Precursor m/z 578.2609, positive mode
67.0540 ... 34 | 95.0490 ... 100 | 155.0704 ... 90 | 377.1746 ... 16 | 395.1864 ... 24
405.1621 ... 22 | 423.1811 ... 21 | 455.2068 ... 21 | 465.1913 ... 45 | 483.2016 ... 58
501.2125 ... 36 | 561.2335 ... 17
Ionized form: [M+NH4]+
Formula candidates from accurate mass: C29H36O11 (+2.3 ppm), C20H42Cl2N8O2S2 (+3.8 ppm), C26H28N10O5 (+4.7 ppm); 253 CHNOPSFCl formulas within 5 ppm
Deduce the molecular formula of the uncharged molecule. C29H36O11
Formula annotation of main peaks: 501.2125 C27H33O9+; 483.2016 C27H31O8+; 465.1913 C27H29O7+; 423.1811 C25H27O6+; 395.1864 C24H27O5+; 155.0704 C8H11O3+; 95.0490 C6H7O+; 67.0540 C5H7+
Inferred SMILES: COC(=O)C(O)C1C(C)(C)C(OC(C)=O)C2(O)C(=O)C1(C)C1CCC3(C)C(c4ccoc4)OC(=O)CC3C13OC23
Instrument: Orbitrap ID-X
Collision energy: merged NCE 15/20/60
